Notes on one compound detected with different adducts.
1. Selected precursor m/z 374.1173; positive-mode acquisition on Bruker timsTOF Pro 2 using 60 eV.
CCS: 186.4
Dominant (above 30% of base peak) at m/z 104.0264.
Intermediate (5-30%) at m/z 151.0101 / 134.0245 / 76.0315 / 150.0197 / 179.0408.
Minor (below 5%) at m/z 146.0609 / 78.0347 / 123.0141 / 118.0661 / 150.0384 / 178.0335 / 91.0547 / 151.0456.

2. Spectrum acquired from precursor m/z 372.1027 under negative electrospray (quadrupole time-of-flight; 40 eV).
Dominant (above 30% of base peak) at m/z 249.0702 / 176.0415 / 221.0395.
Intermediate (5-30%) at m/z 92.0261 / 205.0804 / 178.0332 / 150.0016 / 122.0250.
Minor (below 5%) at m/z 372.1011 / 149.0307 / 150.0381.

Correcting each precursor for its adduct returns 373.1100 from 374.1173 as [M+H]+; 373.1100 from 372.1027 as [M-H]-.
1. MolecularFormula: C18H19N3O4S
2. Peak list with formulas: from the [M-H]- precursor, 249.0702 C12H13N2O2S-; 205.0804 C11H13N2S-; 178.0332 C9H8NOS-; 176.0415 C9H8N2S-; 150.0016 C7H4NOS-
3. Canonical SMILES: CCNC(=O)c1c(NC(=O)c2ccccc2[N+](=O)[O-])sc2c1CCCC2
